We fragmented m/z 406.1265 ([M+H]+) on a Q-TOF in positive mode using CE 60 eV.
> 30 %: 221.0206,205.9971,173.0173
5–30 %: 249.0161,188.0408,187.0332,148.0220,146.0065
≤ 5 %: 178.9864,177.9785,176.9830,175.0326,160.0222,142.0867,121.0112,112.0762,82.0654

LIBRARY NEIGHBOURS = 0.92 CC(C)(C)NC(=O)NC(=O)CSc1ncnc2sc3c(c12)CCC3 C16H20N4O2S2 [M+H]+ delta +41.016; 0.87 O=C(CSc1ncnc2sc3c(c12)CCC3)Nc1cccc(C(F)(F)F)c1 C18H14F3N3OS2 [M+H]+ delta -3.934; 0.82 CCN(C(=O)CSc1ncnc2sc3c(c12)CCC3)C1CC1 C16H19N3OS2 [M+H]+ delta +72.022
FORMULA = C19H23N3O3S2
PRECURSOR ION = C19H24N3O3S2+
SMILES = CCOC(=O)C1CCN(C(=O)CSc2ncnc3sc4c(c23)CCC4)CC1
